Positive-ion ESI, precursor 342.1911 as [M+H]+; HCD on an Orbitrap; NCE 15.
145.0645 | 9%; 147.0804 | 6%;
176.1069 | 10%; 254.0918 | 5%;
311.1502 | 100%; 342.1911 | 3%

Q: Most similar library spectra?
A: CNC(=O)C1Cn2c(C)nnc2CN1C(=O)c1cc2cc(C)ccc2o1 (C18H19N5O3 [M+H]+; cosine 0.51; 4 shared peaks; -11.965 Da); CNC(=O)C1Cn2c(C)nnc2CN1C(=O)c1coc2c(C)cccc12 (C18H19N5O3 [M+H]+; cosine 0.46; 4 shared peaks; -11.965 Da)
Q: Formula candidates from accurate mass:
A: C17H27NO6 (0.0 ppm), C11H28FN7S2 (+1.9 ppm), C11H28N5O5P (+3.0 ppm), C18H23N5O2 (-4.0 ppm), C10H24FN7O5 (+4.5 ppm); 17 CHNOPSFCl formulas within 5 ppm
Q: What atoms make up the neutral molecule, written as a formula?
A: C18H23N5O2
Q: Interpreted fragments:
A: 311.1502 C17H19N4O2+; 176.1069 C11H14NO+; 145.0645 C10H9O+
Q: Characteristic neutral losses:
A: CH5N (methylamine) to 311.1502
Q: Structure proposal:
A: CNCc1c(C)cc(C(=O)Nc2cn[nH]c2C(=O)NC2CC2)cc1C
